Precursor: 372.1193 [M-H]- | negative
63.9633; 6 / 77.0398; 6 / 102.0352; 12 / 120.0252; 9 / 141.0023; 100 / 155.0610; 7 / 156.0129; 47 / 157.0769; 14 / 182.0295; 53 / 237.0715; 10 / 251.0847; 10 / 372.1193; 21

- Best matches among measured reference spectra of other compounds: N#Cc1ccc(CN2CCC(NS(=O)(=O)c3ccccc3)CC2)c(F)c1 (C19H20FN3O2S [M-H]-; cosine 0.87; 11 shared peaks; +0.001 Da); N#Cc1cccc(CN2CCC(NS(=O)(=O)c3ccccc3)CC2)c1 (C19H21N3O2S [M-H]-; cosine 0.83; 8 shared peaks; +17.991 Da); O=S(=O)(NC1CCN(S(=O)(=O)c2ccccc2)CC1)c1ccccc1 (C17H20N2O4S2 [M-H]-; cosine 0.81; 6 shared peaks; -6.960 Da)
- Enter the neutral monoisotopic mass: 373.1260
- Suggest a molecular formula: C19H20FN3O2S
- Fragmentation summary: 182.0295 C8H8NO2S-, 157.0769 C10H9N2-, 156.0129 C6H6NO2S-, 141.0023 C6H5O2S-, 102.0352 C7H4N-
- Which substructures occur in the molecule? tertiary amine, nitrile, sulfonamide, benzene ring, piperidine, aryl fluoride
- Give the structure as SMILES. N#Cc1ccc(F)c(CN2CCC(NS(=O)(=O)c3ccccc3)CC2)c1
- Which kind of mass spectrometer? Bruker timsTOF Pro 2
- Collision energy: 40 eV
- Collision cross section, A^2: 195.2
